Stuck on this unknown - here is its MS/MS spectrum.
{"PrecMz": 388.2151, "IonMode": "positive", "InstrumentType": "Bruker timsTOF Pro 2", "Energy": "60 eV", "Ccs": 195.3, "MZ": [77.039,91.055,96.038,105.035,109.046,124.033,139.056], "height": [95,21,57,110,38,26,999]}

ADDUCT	[M+H]+
FORMULA	C20H26FN5O2
NAME	4-[(3R)-3-{[(3-fluoro-4-methoxyphenyl)methyl]amino}pyrrolidin-1-yl]-N,5,6-trimethylpyrimidine-2-carboxamide
SMILES	CNC(=O)c1nc(C)c(C)c(N2CCC(NCc3ccc(OC)c(F)c3)C2)n1
